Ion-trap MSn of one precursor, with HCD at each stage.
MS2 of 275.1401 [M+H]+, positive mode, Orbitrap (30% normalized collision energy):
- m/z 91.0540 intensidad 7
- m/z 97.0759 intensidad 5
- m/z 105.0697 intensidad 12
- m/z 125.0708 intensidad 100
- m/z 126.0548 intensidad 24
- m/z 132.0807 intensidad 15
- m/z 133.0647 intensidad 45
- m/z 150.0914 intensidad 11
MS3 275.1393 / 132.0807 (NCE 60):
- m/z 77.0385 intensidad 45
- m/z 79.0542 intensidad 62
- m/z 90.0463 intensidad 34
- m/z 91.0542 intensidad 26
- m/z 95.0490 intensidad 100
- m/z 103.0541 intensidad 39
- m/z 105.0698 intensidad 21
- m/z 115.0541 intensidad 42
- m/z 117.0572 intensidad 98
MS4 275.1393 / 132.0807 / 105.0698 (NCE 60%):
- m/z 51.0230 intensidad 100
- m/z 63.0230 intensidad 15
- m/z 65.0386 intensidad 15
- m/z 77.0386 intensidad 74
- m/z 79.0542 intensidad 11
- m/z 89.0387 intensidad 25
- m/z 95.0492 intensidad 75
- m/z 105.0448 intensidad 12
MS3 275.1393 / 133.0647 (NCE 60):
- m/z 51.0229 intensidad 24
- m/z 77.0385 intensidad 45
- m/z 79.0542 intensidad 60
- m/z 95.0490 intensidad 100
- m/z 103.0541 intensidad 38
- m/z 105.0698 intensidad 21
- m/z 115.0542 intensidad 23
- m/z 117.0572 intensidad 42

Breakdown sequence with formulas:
C15H19N2O3+, minus C6H9NO3 gives C9H10N+, minus CHN gives C8H9+
C15H19N2O3+, minus C6H10N2O2 gives C9H9O+
- Molecular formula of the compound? C15H18N2O3
- Candidate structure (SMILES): c1cccc(C2(NC(=O)CC3CCNC3=O)COC2)c1
